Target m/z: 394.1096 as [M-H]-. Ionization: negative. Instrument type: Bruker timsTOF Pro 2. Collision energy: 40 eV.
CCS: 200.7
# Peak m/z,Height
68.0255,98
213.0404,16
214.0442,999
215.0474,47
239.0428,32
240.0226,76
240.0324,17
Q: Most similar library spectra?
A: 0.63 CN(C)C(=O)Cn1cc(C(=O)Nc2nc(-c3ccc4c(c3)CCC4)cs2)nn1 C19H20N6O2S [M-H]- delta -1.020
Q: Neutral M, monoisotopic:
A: 395.1164
Q: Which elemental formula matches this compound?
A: C18H17N7O2S
Q: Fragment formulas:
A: 240.0226 C12H6N3OS-; 214.0442 C11H8N3S-; 68.0255 C2H2N3-
Q: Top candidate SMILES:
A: O=C(Nc1c(-c2cccs2)nc2ccccn12)NC1COCC1n1ccnn1
